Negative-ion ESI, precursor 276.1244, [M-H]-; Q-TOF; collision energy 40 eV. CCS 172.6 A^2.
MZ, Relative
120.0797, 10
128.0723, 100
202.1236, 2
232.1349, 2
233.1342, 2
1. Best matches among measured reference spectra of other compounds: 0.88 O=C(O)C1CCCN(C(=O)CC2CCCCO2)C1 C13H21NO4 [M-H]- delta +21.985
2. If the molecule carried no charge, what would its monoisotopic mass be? 277.1314
3. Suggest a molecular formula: C15H19NO4
4. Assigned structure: COC(C(=O)Nc1cc(C(=O)O)c(C)cc1C)C1CC1
